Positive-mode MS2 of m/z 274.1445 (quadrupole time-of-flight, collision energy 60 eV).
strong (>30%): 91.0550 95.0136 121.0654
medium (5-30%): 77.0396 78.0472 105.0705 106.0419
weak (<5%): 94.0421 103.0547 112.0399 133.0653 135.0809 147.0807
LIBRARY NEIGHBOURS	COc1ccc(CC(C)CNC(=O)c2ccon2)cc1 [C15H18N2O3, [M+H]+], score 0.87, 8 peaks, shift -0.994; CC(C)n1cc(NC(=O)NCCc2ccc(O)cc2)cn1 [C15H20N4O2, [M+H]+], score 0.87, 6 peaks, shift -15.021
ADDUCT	[M+H]+
FORMULA	C16H19NO3
SMILES	COc1ccc(CC(C)(C)NC(=O)c2ccoc2)cc1
